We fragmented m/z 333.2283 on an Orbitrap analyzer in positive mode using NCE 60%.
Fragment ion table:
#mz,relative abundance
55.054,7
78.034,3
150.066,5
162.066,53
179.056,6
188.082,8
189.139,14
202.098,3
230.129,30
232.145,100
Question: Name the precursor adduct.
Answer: [M+H]+
Question: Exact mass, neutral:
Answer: 332.2212
Question: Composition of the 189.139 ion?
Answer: C12H17N2+
Question: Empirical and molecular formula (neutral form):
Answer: C18H28N4O2
Question: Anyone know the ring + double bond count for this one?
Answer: 7
Question: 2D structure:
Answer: N1(C(=O)NCc2ccc(N3CCC(C)CC3)nc2)CCC(O)CC1
